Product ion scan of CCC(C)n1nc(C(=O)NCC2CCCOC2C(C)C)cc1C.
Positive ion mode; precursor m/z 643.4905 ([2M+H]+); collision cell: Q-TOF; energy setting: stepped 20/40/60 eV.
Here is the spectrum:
moz = [109.040, 165.103, 182.129, 194.128, 322.250]
y = [4, 47, 16, 5, 100]
CCS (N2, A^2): 268.4
